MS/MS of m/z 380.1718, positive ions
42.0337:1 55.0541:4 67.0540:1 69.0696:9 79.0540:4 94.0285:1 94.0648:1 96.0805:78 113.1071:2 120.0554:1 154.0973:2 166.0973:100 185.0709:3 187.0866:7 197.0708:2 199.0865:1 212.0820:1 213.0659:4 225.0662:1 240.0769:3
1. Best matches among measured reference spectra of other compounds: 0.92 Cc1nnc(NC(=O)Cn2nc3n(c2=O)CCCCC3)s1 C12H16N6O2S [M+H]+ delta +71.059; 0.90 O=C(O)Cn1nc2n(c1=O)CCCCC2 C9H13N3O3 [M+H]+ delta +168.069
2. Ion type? [M+H]+
3. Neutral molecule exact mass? 379.1644
4. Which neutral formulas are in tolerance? C20H21N5O3 (+0.2 ppm), C12H22F5N5O3 (+0.6 ppm), C14H26ClF4N3O2 (-1.2 ppm), C10H27FN5O7P (+3.5 ppm); 38 CHNOPSFCl formulas within 5 ppm
5. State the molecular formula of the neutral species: C20H21N5O3
6. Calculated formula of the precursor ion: C20H22N5O3+
7. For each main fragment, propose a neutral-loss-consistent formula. 213.0659 C12H9N2O2+, 187.0866 C11H11N2O+, 166.0973 C8H12N3O+, 79.0540 C6H7+, 69.0696 C5H9+, 55.0541 C4H7+
8. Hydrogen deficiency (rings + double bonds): 13
9. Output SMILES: O=C(Cn1nc2n(c1=O)CCCCC2)Nc1cnccc1Oc1ccccc1
10. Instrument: Orbitrap ID-X
11. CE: NCE 60%
